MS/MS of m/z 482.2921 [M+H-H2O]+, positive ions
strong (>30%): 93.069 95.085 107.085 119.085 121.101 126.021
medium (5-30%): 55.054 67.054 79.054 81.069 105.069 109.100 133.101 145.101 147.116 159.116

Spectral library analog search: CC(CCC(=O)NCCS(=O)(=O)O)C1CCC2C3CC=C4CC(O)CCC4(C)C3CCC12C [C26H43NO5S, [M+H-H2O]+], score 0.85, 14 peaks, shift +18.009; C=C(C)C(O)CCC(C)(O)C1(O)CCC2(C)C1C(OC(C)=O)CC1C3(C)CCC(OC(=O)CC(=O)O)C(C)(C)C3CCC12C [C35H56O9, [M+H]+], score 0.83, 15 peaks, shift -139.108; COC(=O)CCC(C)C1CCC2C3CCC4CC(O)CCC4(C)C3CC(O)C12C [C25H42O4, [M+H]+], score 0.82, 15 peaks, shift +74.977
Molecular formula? C26H45NO6S
Compound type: Bile acids, alcohols and derivatives
Substructures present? amide, alcohol, sulfonic acid, steroid-type tetracycle
Canonical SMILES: CC(CCC(=O)NCCS(=O)(=O)O)C1CCC2C3C(O)CC4CC(O)CCC4(C)C3CCC12C
Organism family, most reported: Hominidae
Which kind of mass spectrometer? Orbitrap ID-X
CE: NCE 60
